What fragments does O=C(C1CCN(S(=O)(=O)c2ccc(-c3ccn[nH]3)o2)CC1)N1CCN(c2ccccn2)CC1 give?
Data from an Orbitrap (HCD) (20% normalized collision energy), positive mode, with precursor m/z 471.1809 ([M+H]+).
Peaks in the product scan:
m/z	Relative intensity	annotation
147.0910	31	C9H11N2+
164.1178	105	C9H14N3+
257.1756	53
280.0742	42	C12H14N3O3S+
308.0696	141	C13H14N3O4S+
337.1323	1000	C15H21N4O3S+
407.2188	27
471.1798	984	C22H27N6O4S+
